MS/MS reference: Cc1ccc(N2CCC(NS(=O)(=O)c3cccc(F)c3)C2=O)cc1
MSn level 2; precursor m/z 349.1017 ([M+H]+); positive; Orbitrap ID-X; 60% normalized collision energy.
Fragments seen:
**major** 118.0650 119.0728 120.0806
**moderate** 56.0492 91.0540 107.0727 113.0396 115.0011 123.0351 130.0650 131.0729 132.0807 133.0885 135.0678 142.9961 144.0808 145.0886 146.0964 160.0632
**minor** 174.0916
